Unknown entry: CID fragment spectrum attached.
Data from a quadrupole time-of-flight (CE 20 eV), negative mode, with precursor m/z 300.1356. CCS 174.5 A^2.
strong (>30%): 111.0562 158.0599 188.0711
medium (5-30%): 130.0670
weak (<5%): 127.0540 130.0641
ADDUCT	[M-H]-
PRECURSOR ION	C16H18N3O3-
FORMULA	C16H19N3O3
RDBE	9
SMILES	Cc1nc(NC(=O)NC2(CO)CCc3ccccc32)oc1C
